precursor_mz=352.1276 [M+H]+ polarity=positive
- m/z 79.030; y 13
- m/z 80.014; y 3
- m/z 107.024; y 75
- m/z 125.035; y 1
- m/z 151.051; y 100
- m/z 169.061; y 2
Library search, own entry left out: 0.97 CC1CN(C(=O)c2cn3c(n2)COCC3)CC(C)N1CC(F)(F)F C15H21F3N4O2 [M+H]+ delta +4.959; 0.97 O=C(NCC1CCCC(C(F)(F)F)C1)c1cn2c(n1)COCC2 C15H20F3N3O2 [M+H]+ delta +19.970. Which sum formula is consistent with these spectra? C17H16F3N3O2. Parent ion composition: C17H17F3N3O2+. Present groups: amide, benzene ring, imidazole, trifluoromethyl. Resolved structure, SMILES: O=C(c1cn2c(n1)COCC2)N1CCc2cccc(C(F)(F)F)c2C1. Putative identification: 2-{5H,6H,8H-imidazo[2,1-c][1,4]oxazine-2-carbonyl}-8-(trifluoromethyl)-1,2,3,4-tetrahydroisoquinoline. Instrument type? Bruker timsTOF Pro 2. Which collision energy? 60 eV. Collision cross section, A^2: 176.5.
